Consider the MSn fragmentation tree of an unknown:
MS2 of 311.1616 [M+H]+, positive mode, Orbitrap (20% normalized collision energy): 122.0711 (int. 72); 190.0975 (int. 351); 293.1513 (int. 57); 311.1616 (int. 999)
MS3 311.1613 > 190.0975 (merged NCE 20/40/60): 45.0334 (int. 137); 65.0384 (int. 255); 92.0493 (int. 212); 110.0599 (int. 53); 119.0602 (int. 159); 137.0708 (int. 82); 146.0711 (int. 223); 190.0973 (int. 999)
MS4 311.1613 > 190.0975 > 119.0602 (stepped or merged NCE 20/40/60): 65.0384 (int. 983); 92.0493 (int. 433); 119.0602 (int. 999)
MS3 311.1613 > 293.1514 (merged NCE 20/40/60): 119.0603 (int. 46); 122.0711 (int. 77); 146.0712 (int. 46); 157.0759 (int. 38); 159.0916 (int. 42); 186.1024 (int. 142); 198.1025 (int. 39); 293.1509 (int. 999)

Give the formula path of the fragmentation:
C16H19N6O+ -(C6H7N3)-> C10H12N3O+ -(C3H5NO)-> C7H7N2+
C16H19N6O+ -(H2O)-> C16H17N6+
1. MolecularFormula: C16H18N6O
2. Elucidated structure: O=C(c1cc(C2CC2)ncn1)N1CCN(c2ncccn2)CC1
